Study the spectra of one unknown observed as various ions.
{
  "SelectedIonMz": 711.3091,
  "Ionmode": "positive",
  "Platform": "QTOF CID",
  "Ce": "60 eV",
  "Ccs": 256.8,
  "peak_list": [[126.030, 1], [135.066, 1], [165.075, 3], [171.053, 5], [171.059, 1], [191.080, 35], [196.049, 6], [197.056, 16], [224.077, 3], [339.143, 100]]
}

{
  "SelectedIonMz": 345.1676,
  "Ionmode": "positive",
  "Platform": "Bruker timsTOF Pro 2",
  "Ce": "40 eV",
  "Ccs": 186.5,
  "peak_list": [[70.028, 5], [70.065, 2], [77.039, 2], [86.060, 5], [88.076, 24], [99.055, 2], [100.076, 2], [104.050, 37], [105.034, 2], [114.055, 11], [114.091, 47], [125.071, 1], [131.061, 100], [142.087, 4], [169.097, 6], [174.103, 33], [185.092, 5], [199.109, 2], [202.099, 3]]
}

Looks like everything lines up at 344.1599 from 711.3091 as [2M+Na]+; 344.1603 from 345.1676 as [M+H]+ neutral.
Question: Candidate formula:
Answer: C16H20N6O3
Question: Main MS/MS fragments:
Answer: from the [2M+Na]+ precursor, 224.077 C8H10N5O3+, 191.080 C8H12N2NaO2+, 171.053 C8H8N2NaO+
Question: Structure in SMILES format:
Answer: CC(NC(=O)Cn1nnc(-c2ccccc2)n1)C(=O)N1CCOCC1
